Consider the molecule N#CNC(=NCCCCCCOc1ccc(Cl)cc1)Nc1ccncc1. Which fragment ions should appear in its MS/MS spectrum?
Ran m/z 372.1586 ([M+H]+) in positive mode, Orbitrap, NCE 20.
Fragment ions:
95.0604 398, 120.0556 999,
145.0510 120, 228.1153 115,
253.1104 23, 372.1586 413
